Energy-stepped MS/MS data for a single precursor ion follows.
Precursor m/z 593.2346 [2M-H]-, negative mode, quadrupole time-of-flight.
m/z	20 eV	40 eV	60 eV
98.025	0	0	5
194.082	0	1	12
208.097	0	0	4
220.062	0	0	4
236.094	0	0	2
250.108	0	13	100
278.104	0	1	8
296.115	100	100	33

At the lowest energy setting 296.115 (C14H18NO6-) is the base peak; at the highest, 250.108 (C13H16NO4-) is.
1. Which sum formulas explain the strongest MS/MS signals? 296.115 C14H18NO6-, 250.108 C13H16NO4-, 194.082 C10H12NO3-
2. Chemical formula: C14H19NO6
3. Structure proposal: COc1cc(C(=O)NCC(C)(O)C(=O)O)cc(OC)c1C
4. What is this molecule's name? 3-[(3,5-dimethoxy-4-methylphenyl)formamido]-2-hydroxy-2-methylpropanoic acid
